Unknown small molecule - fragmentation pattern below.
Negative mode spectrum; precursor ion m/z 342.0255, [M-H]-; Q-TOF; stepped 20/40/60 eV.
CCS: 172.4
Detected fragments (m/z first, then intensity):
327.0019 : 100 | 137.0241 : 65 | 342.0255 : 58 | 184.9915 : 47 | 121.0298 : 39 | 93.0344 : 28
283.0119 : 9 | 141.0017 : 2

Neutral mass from [M-H]-: 342.0255 + 1.0073 = 343.0328 Da.
Taking C14H11F2NO5S from the 105 candidates at 10 ppm (+0.5 ppm error, RDBE 9).
Which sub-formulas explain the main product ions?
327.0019 C13H7F2NO5S-, loss of a methyl radical (CH3)
283.0119 C12H7F2NO3S-, loss of C2H3O2
184.9915 C7H5O4S-, loss of C7H5F2NO
121.0298 C7H5O2-, loss of C7H5F2NO3S
93.0344 C6H5O-, loss of C8H5F2NO4S
Note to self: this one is COc1c(F)cc(NS(=O)(=O)c2ccc(C(=O)O)cc2)cc1F, C14H11F2NO5S.
